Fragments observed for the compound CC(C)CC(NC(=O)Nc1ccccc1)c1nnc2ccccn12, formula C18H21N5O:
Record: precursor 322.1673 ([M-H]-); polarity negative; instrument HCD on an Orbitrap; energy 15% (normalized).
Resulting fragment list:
strong (>30%): 229.110 [C12H13N4O-]
medium (5-30%): 92.050 [C6H6N-] 118.041 [C6H4N3-] 322.168 [C18H20N5O-]
weak (<5%): 172.039 [C8H4N4O-]
